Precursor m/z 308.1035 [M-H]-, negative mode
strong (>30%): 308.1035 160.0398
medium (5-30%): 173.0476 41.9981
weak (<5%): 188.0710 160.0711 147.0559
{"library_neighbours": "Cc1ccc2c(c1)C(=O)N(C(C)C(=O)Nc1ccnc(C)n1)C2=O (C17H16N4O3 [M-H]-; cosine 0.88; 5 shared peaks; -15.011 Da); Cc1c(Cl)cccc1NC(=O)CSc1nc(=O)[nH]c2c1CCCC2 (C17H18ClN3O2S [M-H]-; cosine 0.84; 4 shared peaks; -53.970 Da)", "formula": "C17H15N3O3", "groups": "amide, imide, benzene ring, pyridine", "smiles": "Cc1ccc2c(c1)C(=O)N(C(C)C(=O)Nc1cccnc1)C2=O", "instrument": "Orbitrap ID-X", "collision_energy": "stepped or merged NCE 20/30/60"}
